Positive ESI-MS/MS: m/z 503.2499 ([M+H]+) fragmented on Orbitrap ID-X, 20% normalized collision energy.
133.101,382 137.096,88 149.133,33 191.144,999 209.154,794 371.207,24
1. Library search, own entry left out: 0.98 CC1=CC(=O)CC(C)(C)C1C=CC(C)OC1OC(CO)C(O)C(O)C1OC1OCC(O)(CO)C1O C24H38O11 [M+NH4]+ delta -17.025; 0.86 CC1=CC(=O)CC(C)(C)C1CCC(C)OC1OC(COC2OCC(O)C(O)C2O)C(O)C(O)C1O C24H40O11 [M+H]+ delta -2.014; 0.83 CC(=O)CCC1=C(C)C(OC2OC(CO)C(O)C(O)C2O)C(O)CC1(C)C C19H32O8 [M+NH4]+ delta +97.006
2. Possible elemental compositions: C21H38F4N4OS2 (+0.6 ppm), C28H39ClN2O2S (+1.1 ppm), C24H38O11 (+2.4 ppm); 119 CHNOPSFCl formulas within 5 ppm
3. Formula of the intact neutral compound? C24H38O11
4. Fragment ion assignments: 209.154 C13H21O2+, 191.144 C13H19O+, 149.133 C11H17+, 137.096 C9H13O+, 133.101 C10H13+
5. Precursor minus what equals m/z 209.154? C11H18O9
6. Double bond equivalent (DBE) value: 6
7. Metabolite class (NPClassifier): Terpenoids; Apocarotenoids
8. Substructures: ketone, alcohol, glycoside
9. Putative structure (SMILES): C1=C(C)C(C=CC(C)OC2OC(COC3OCC(O)C(O)C3O)C(O)C(O)C2O)C(C)(C)CC1=O
10. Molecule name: Eriojaposide A
11. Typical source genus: Eriobotrya
